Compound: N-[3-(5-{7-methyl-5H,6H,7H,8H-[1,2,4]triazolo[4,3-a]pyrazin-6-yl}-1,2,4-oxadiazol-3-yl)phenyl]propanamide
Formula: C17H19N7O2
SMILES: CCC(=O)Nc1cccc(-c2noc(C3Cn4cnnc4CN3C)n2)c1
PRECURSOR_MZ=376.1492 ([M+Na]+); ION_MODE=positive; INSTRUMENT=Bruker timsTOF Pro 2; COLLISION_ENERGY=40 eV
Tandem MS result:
<peaks>
> {118.038, 11}
> {146.065, 4}
> {159.065, 100}
> {164.109, 7}
> {258.056, 4}
> {376.150, 21}
</peaks>
Collision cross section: 185.3
